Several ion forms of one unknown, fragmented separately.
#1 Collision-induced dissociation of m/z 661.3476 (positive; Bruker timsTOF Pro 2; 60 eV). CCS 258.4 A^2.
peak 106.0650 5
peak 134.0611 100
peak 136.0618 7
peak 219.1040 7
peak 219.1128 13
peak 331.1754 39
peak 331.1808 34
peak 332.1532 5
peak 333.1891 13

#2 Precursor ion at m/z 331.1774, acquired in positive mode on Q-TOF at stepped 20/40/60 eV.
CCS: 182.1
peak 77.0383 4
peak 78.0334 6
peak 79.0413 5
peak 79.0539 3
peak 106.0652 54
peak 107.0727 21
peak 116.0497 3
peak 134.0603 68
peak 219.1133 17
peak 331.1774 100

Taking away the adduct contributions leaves 330.1702 from 661.3476 as [2M+H]+; 330.1701 from 331.1774 as [M+H]+.
formula	C17H22N4O3
fragments	from the [2M+H]+ precursor, 331.1754 C17H23N4O3+; 219.1128 C12H15N2O2+; 134.0611 C8H8NO+; 106.0650 C7H8N+
smiles	CCc1cnccc1C(=O)N1CCOC(c2nnc(C(C)C)o2)C1
name	4-(3-ethylpyridine-4-carbonyl)-2-[5-(propan-2-yl)-1,3,4-oxadiazol-2-yl]morpholine
